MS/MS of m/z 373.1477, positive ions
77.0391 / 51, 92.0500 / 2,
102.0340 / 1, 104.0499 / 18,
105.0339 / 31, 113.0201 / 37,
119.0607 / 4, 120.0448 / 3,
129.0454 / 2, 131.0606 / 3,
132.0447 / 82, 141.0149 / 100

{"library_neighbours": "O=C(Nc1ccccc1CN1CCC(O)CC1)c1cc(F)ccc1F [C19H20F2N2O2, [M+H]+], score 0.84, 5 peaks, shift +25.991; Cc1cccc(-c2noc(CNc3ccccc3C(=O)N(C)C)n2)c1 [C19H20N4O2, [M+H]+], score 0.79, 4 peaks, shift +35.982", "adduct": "[M+H]+", "formula": "C19H18F2N4O2", "precursor_ion": "C19H19F2N4O2+", "fragments": "132.0447 C8H6NO+, 113.0201 C6H3F2+, 105.0339 C7H5O+, 104.0499 C7H6N+, 77.0391 C6H5+", "name": "2-({[5-(2,4-difluorophenyl)-1,2,4-oxadiazol-3-yl]methyl}amino)-N-(propan-2-yl)benzamide", "smiles": "CC(C)NC(=O)c1ccccc1NCc1noc(-c2ccc(F)cc2F)n1", "instrument": "Bruker timsTOF Pro 2", "collision_energy": "60 eV", "ccs": "188.8"}
